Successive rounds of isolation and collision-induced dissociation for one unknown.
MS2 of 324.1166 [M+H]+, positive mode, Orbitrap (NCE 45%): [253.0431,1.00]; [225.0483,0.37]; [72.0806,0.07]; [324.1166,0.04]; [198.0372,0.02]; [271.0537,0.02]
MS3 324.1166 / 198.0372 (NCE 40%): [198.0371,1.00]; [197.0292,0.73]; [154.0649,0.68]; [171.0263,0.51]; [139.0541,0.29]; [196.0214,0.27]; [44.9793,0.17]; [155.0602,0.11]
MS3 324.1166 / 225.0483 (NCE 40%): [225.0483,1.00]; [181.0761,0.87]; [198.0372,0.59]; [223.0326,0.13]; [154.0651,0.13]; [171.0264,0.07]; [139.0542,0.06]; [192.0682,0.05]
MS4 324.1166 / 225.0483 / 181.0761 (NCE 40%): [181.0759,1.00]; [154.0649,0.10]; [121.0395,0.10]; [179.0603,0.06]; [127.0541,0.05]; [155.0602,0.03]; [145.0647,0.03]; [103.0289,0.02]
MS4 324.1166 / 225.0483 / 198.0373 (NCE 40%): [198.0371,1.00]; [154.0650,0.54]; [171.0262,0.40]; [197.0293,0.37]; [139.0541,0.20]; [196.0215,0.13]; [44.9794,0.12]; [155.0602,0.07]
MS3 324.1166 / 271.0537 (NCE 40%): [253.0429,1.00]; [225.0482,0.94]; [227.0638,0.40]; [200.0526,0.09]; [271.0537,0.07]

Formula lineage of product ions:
C18H18N3OS+, minus C5H9NO gives C13H9N2S+, minus CS gives C12H9N2+
C18H18N3OS+, minus C5H9NO gives C13H9N2S+, minus CHN gives C12H8NS+
- Write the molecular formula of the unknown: C18H17N3OS
- What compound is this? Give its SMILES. Nc1c(C(=O)N2CCCC2)sc2nc(-c3ccccc3)ccc12
